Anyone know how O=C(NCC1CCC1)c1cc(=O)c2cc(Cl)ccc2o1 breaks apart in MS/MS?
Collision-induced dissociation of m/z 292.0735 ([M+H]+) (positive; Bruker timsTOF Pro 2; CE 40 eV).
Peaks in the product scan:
  (111.001 7)
  (118.042 3)
  (125.016 20)
  (154.990 4)
  (181.006 100)
  (197.001 6)
  (209.037 10)
  (224.011 6)
  (236.048 7)
  (264.043 11)
  (292.073 4)
